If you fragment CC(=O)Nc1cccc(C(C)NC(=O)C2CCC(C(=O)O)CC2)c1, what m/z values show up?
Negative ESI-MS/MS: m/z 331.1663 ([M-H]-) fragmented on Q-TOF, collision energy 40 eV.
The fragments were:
strong (>30%): 245.166 271.146 289.157 313.156
medium (5-30%): 92.051 118.066 134.061 160.076 161.072 203.083
weak (<5%): 153.055
Collision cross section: 178.7
